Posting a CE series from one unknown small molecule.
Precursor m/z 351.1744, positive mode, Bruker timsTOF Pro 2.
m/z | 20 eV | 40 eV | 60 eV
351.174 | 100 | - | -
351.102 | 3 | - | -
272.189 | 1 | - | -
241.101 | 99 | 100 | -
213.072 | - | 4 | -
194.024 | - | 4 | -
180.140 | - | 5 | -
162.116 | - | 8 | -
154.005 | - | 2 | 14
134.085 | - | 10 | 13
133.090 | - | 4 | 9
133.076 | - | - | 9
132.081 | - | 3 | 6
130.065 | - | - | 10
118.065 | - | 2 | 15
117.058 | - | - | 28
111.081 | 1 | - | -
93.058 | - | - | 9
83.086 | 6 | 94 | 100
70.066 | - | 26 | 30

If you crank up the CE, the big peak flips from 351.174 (C18H27N2O3S+) to 83.086 (C6H11+).
{"adduct": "[M+H]+", "fragments": "241.101 C11H17N2O2S+; 134.085 C8H10N2+; 118.065 C8H8N+; 117.058 C8H7N+; 83.086 C6H11+; 70.066 C4H8N+", "formula": "C18H26N2O3S", "name": "1-cyclohexanecarbonyl-N-(2-methanesulfonylphenyl)pyrrolidin-3-amine", "smiles": "O=C(C1CCCCC1)N1CCC(Nc2ccccc2S(C)(=O)=O)C1"}
